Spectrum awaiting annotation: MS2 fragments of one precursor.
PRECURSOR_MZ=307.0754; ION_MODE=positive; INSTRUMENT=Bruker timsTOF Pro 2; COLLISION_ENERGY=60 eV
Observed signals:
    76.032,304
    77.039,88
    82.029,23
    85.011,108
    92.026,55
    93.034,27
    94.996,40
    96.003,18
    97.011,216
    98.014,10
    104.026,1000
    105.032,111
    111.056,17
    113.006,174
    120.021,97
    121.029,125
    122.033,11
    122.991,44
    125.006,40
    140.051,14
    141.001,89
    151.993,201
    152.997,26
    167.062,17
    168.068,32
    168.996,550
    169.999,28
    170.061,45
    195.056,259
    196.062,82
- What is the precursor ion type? [M+H]+
- Which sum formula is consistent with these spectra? C14H14N2O4S
- Write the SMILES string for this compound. CCS(=O)(=O)c1ccccc1C(=O)Nc1cnccc1O
